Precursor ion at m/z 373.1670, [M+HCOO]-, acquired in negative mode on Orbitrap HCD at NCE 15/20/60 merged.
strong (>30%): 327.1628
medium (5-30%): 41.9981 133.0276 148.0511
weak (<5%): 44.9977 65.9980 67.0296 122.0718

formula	C18H21FN4O
smiles	N1(C(=O)Nc2cnc(CC)nc2)CCC(Cc2ccc(F)cc2)C1
name	N-(2-ethylpyrimidin-5-yl)-3-[(4-fluorophenyl)methyl]pyrrolidine-1-carboxamide
